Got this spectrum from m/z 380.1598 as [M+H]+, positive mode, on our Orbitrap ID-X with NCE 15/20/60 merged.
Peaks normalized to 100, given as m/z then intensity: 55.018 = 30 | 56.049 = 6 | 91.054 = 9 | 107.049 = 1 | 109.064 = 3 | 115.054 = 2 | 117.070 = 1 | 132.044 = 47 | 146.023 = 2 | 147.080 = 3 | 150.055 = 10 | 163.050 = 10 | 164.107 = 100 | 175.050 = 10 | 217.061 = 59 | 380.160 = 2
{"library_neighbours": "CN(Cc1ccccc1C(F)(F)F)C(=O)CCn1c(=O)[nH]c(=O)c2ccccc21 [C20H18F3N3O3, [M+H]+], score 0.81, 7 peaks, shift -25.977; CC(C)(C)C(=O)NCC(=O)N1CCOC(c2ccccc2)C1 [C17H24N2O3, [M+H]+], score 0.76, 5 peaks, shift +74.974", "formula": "C21H21N3O4", "precursor_ion": "C21H22N3O4+", "fragments": "217.061 C11H9N2O3+; 175.050 C9H7N2O2+; 164.107 C10H14NO+; 163.050 C8H7N2O2+; 132.044 C8H6NO+; 91.054 C7H7+; 56.049 C3H6N+; 55.018 C3H3O+", "rdbe": "13", "smiles": "COc1cccc(C2(NC(=O)CCn3c(=O)[nH]c(=O)c4ccccc43)CC2)c1"}
